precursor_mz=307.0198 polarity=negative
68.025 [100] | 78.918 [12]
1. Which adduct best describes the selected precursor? [M-H]-
2. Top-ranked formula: C12H13BrN4O
3. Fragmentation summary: 78.918 Br-; 68.025 C2H2N3-
4. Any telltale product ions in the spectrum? 78.918 = bromide
5. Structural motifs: amide; benzene ring; aryl bromide
6. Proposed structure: n1(C(C)CNC(=O)c2cccc(Br)c2)cncn1
7. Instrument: Orbitrap ID-X
8. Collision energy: NCE 60%
